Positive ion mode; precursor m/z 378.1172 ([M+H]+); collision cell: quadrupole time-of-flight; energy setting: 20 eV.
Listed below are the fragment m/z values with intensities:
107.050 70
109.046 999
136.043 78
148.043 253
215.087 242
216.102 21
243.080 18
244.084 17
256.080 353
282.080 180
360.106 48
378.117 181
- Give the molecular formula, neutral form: C19H20FNO4S
- Report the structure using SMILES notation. O=C(COc1ccccc1)N(Cc1ccccc1F)C1CCS(=O)(=O)C1
